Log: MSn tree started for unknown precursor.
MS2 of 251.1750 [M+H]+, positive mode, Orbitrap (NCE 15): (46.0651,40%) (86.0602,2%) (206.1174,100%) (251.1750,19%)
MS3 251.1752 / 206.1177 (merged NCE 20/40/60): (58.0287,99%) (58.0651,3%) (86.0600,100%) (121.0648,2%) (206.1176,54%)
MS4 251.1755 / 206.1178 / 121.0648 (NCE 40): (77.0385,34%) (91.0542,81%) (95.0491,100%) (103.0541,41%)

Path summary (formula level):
C14H23N2O2+, minus C2H7N gives C12H16NO2+, minus C4H7NO gives C8H9O+
FORMULA	C14H22N2O2
CLASS	Phenoxy compounds
SMILES	CCN(C)C(=O)Oc1cccc(C(C)N(C)C)c1
NAME	rivastigmine
